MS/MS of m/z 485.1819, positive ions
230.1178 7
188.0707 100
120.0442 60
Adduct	[M+H]+
Candidate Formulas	C27H24N4O5 (-0.1 ppm), C26H29ClN2O5 (-3.9 ppm), C18H32N2O11S (+4.0 ppm), C25H29FN4OS2 (-4.3 ppm); 171 CHNOPSFCl formulas within 5 ppm
Formula	C27H24N4O5
Fragments	230.1178 C14H16NO2+, 188.0707 C11H10NO2+
Smiles	Cc1oc(-c2ccc(OC(C)C)cc2)nc1Cn1ccn2nc(-c3ccc4c(c3)OCO4)cc2c1=O
Instrument	Orbitrap ID-X
Collision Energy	60% (normalized)
